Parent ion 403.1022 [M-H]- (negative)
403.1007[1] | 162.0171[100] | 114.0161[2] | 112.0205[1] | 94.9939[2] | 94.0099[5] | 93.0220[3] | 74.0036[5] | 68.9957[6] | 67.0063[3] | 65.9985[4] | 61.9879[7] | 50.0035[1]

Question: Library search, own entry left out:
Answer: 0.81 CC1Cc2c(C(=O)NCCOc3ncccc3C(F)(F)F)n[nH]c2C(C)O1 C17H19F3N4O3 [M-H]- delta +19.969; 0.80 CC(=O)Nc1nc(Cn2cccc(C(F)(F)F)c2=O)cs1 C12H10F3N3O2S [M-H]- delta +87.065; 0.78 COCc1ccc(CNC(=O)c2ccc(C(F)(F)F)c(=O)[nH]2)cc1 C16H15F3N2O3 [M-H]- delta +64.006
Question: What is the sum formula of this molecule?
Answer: C19H15F3N4O3
Question: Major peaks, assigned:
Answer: 162.0171 C6H3F3NO-; 74.0036 C5N-; 68.9957 CF3-
Question: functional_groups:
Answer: amide, benzene ring, pyridine, pyrimidine, trifluoromethyl
Question: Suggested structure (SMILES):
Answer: O=C(Cn1cnc2ccccc2c1=O)N1CC(Oc2ccnc(C(F)(F)F)c2)C1
Question: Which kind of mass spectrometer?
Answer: Orbitrap ID-X, MSn scans merged into one pseudo-MS2
Question: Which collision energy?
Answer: NCE 20/30/40/60 merged
